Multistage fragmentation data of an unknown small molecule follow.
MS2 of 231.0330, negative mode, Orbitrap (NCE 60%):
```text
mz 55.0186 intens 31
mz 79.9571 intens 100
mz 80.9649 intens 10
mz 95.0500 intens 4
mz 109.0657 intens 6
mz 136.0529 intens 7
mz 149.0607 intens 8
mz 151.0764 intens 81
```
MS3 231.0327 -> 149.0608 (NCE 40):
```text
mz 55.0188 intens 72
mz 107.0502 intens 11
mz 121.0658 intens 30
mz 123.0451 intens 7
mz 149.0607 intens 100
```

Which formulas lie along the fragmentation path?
C9H11O5S- -(H2O3S)-> C9H9O2-
{"adduct": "[M-H]-", "formula": "C9H12O5S", "smiles": "Cc1cc(OS(=O)(=O)O)c(C)c(O)c1C"}
